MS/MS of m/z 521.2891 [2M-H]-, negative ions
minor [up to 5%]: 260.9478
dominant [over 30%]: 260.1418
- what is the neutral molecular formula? C14H19N3O2
- Which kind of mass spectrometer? Bruker timsTOF Pro 2
- Energy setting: 20 eV
- CCS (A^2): 230.6
